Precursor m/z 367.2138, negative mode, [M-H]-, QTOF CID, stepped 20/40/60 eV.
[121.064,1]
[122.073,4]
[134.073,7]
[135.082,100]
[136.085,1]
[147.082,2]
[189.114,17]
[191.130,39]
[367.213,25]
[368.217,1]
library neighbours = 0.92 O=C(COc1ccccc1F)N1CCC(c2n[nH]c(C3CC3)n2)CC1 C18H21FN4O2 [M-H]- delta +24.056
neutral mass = 368.2212
candidate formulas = C17H33FO7 (+0.1 ppm), C21H28N4O2 (-0.4 ppm), C13H29FN6O5 (+7.4 ppm), C18H31F3O4 (+9.9 ppm); 38 CHNOPSFCl formulas within 10 ppm
formula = C21H28N4O2
fragments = 191.130 C10H15N4-, 189.114 C10H13N4-, 135.082 C9H11O-
groups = amide, benzene ring, piperidine
smiles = Cc1cc(C)c(OCC(=O)N2CCCC(c3n[nH]c(C4CC4)n3)C2)c(C)c1
